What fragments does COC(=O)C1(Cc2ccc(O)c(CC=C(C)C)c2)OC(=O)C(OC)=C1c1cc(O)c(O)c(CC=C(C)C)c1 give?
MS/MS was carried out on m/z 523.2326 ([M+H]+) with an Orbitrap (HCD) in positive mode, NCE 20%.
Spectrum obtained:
173.0958 | 0.03 [C12H13O+]
175.1120 | 1.00 [C12H15O+]
347.1286 | 0.08 [C22H19O4+]
359.1286 | 0.03 [C23H19O4+]
361.0931 | 0.12
379.1552 | 0.05 [C23H23O5+]
391.1563 | 0.05 [C24H23O5+]
407.1500 | 0.02 [C24H23O6+]
415.1928 | 0.05 [C27H27O4+]
447.2162 | 0.03 [C28H31O5+]
463.2124 | 0.03 [C28H31O6+]
467.1705 | 0.04 [C26H27O8+]
523.2346 | 0.04 [C30H35O8+]
